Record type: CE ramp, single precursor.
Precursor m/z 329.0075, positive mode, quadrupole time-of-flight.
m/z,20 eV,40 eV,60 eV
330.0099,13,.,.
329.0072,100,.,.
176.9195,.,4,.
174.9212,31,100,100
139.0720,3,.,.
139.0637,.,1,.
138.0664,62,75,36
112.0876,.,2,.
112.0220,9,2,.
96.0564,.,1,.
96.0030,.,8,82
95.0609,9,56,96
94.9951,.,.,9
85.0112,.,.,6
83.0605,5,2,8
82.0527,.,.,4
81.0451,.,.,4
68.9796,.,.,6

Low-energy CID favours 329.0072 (C11H14BrN4OS+), whereas high-energy CID favours 174.9212 (C5H4BrS+).
{"adduct": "[M+H]+", "fragments": "174.9212 C5H4BrS+; 138.0664 C6H8N3O+; 96.0030 C5H4S+; 95.0609 C5H7N2+", "formula": "C11H13BrN4OS", "smiles": "Cn1nccc1CNC(=O)NCc1ccc(Br)s1", "name": "1-[(5-bromothiophen-2-yl)methyl]-3-[(1-methyl-1H-pyrazol-5-yl)methyl]urea"}
